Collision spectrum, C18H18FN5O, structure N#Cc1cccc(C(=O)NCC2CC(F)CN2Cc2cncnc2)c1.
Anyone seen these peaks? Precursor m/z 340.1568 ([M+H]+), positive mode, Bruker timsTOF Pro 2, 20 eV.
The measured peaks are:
80.0501;13.3
95.0609;59.8 <C5H7N2+>
174.1033;2.0
194.1092;12.7 <C10H13FN3+>
226.0979;4.5 <C13H12N3O+>
246.1042;61.8 <C13H13FN3O+>
340.1574;100.0 <C18H19FN5O+>
